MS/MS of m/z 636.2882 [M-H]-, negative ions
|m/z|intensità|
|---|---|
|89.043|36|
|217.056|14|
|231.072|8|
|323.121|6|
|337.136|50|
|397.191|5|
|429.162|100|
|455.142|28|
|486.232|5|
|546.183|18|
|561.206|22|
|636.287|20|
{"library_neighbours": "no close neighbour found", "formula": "C38H43N3O4S", "precursor_ion": "C38H42N3O4S-", "class": "Organoheterocyclic compounds > Pyridines and derivatives > Phenylpyridines", "name": "Fiboflapon", "smiles": "n1cc(C)ccc1COc1ccc2c(c1)c(SC(C)(C)C)c(CC(C)(C)C(=O)O)n2Cc1ccc(-c2ccc(OCC)nc2)cc1", "instrument": "Orbitrap ID-X", "collision_energy": "NCE 30"}
